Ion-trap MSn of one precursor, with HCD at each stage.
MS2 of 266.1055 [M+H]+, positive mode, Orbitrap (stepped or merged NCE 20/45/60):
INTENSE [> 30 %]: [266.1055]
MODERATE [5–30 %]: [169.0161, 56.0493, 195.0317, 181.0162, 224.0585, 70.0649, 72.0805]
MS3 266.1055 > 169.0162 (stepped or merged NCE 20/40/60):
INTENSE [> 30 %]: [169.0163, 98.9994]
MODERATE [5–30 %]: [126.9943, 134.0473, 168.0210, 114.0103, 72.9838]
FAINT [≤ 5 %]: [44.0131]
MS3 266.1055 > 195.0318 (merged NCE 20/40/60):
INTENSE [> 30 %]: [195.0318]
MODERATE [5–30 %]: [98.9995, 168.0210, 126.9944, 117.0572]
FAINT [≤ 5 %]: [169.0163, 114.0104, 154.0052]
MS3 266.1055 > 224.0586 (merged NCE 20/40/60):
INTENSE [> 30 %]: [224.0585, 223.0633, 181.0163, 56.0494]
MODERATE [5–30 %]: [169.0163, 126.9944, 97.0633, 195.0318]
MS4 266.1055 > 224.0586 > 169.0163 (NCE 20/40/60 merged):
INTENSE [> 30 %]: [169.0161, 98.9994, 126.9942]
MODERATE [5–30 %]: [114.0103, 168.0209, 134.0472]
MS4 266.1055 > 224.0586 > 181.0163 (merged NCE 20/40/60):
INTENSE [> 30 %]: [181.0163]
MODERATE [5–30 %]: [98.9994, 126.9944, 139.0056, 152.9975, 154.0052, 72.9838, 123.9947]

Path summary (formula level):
C13H17ClN3O+ -(C6H11N)-> C7H6ClN2O+
C13H17ClN3O+ -(C4H9N)-> C9H8ClN2O+
C13H17ClN3O+ -(C3H6)-> C10H11ClN3O+ -(C3H5N)-> C7H6ClN2O+
C13H17ClN3O+ -(C3H6)-> C10H11ClN3O+ -(C2H5N)-> C8H6ClN2O+
Provide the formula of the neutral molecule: C13H16ClN3O. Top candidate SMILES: CC1CCN(c2nc3cc(Cl)ccc3o2)CCN1.
